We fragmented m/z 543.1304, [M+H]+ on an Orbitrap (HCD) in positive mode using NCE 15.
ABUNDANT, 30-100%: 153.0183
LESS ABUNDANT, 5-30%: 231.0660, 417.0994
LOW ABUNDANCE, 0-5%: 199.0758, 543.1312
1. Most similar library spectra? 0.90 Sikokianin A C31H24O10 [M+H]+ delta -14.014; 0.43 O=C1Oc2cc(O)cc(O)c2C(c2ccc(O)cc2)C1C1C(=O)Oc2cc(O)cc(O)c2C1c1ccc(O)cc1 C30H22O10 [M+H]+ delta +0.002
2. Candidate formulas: C21H27N4O9PS (-0.9 ppm), C14H21F6N8O6P (+1.0 ppm), C30H29Cl2FO2S (-3.3 ppm), C30H22O10 (+3.4 ppm); 344 CHNOPSFCl formulas within 5 ppm
3. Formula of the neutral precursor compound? C30H22O10
4. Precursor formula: C30H23O10+
5. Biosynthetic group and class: Shikimates and Phenylpropanoids > Flavonoids
6. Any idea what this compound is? Chamaejasmine
7. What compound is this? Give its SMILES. O=C1c2c(O)cc(O)cc2OC(c2ccc(O)cc2)C1C1C(=O)c2c(O)cc(O)cc2OC1c1ccc(O)cc1
